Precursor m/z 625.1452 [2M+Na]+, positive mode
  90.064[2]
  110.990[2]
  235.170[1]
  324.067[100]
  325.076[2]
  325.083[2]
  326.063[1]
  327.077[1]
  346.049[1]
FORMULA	C13H16FNO4S
GROUPS	carboxylic acid, sulfonamide, benzene ring, pyrrolidine, aryl fluoride
SMILES	Cc1cc(F)cc(S(=O)(=O)N2CC(C)C(C(=O)O)C2)c1
INSTRUMENT	Bruker timsTOF Pro 2
COLLISION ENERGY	40 eV
CCS	240.4
